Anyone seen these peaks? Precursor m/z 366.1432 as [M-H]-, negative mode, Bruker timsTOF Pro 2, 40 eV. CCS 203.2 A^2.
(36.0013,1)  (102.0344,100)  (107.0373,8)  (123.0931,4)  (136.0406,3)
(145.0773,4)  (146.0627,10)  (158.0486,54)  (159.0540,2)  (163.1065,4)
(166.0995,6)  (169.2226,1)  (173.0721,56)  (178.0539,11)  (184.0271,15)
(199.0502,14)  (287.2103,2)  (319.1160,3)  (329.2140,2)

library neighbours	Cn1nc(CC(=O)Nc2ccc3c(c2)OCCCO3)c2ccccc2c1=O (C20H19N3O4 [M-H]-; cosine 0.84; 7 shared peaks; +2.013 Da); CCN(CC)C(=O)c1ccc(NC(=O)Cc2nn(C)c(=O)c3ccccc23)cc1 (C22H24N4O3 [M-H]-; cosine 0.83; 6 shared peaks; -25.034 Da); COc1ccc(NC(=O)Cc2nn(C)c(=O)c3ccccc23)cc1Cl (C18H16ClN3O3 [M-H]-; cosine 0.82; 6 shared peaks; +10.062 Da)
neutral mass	367.1532
formula	C20H21N3O4
fragments	199.0502 C11H7N2O2-; 184.0271 C10H4N2O2-; 173.0721 C10H9N2O-; 158.0486 C9H6N2O-; 145.0773 C9H9N2-; 102.0344 C7H4N-
rdbe	12
groups	amide; methoxy; benzene ring
smiles	Cc1cc(OC)c(OC)cc1NC(=O)Cc1nn(C)c(=O)c2ccccc12
